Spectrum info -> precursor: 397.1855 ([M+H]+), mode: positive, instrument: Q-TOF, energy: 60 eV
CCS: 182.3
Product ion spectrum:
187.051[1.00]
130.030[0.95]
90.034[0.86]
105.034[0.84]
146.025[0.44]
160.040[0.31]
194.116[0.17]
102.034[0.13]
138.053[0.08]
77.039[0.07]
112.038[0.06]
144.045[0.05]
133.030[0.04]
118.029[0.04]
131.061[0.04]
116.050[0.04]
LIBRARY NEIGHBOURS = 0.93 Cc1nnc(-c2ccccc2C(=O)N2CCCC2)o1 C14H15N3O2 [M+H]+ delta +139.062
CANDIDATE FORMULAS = C19H23F3N4O2 (+2.3 ppm), C13H25F5N4O4 (-3.5 ppm), C19H32ClF2O2P (-3.6 ppm); 105 CHNOPSFCl formulas within 10 ppm
FORMULA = C19H23F3N4O2
DIAGNOSTIC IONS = 105.034 = benzoyl; 77.039 = phenyl
RDBE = 9
SMILES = Cc1nnc(-c2ccccc2C(=O)NCCC2CCN(CC(F)(F)F)CC2)o1
